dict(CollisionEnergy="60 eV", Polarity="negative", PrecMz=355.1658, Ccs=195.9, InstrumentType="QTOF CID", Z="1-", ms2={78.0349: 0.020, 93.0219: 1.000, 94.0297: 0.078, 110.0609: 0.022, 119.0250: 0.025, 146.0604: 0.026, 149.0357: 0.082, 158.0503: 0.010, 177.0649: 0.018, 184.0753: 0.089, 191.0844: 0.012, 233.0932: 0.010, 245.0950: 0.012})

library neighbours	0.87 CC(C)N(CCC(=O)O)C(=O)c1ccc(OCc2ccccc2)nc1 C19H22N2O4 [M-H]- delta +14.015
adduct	[M-H]-
formula	C20H24N2O4
fragments	184.0753 C12H10NO-, 149.0357 C7H5N2O2-, 94.0297 C5H4NO-, 93.0219 C5H3NO-
groups	amide, alcohol, benzene ring, pyridine
smiles	C(NC(=O)c1ccnc(OCc2ccccc2)c1)C1(CCO)CCOC1
